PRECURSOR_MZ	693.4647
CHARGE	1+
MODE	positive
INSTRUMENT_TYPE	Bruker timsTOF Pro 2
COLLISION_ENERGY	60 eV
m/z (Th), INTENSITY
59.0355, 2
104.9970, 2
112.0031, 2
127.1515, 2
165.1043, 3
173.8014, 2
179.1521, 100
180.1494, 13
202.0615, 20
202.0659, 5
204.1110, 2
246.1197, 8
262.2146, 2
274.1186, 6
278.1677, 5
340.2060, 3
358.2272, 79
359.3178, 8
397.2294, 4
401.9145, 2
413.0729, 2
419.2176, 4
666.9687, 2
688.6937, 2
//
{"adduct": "[2M+Na]+", "neutral_mass": "335.2373", "precursor_ion": "C38H60F2N6NaO2+", "fragments": "202.0659 C12H9FNO+, 180.1494 C10H18N3+, 179.1521 C9H20N2Na+", "formula": "C19H30FN3O", "smiles": "CC(Cc1ccc(F)cc1)NC(=O)N1CCCN(C(C)(C)C)CC1"}
